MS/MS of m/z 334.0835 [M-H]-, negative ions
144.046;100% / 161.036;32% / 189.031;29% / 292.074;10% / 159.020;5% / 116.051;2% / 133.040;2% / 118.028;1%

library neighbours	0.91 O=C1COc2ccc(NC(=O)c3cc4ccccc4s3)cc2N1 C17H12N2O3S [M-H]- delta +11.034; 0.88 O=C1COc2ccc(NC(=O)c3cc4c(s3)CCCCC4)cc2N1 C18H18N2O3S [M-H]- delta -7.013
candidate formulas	C18H13N3O4 (+0.5 ppm), C9H18N7O3PS (-6.5 ppm), C15H17N3O4S (-9.6 ppm); 81 CHNOPSFCl formulas within 10 ppm
formula	C18H13N3O4
fragments	292.074 C16H10N3O3-, 189.031 C9H5N2O3-, 161.036 C8H5N2O2-, 159.020 C8H3N2O2-, 144.046 C9H6NO-
name	1-oxo-N-(3-oxo-3,4-dihydro-2H-1,4-benzoxazin-6-yl)-1,2-dihydroisoquinoline-3-carboxamide
smiles	O=C1COc2ccc(NC(=O)c3cc4ccccc4c(=O)[nH]3)cc2N1
instrument	Bruker timsTOF Pro 2
collision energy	40 eV
ccs	180.6
